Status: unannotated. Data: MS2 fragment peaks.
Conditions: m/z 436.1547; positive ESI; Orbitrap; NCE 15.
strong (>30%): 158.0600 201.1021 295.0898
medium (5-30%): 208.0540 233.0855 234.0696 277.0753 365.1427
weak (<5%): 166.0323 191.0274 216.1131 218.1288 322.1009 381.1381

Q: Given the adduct [M+H]+, what is the neutral mass? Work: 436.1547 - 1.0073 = 435.1474 Da.
Taking C21H21N7O2S from the 97 candidates at 5 ppm (-0.7 ppm error, RDBE 15).
Fragments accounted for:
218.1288 C12H16N3O+, loss of C9H6N4OS
201.1021 C12H13N2O+, loss of C9H9N5OS
158.0600 C10H8NO+, loss of C11H14N6OS
Structural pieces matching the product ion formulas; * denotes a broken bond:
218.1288 *NCCNC(=O)c1cc2ccccc2n1C
201.1021 *CCNC(=O)c1cc2ccccc2n1C
158.0600 *C(=O)c1cc2ccccc2n1C
Structure: Cn1c(C(=O)NCCNC(=O)c2c(-n3cnnn3)sc3c2CCC3)cc2ccccc21 (C21H21N7O2S).
